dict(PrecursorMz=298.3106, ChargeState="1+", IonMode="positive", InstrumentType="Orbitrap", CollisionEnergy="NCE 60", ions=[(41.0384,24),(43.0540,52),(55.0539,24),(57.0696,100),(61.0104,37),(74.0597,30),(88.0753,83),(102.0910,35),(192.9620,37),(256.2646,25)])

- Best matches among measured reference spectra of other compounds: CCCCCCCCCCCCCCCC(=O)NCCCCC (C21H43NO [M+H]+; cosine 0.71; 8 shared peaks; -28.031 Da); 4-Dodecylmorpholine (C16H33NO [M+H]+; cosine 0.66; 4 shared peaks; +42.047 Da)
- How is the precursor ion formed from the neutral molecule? [M+H]+
- Formula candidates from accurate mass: C19H39NO (+0.5 ppm)
- What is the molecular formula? C19H39NO
- Fragment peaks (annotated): 102.0910 C5H12NO+; 88.0753 C4H10NO+; 74.0597 C3H8NO+; 57.0696 C4H9+; 43.0540 C3H7+
- Peaks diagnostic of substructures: 57.0696 = butyl cation
- To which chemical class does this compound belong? Fatty Acyls
- Structure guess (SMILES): CC(C)NC(=O)CCCCCCCCCCCCCCC
- Compound: Palmitoylisopropylamide
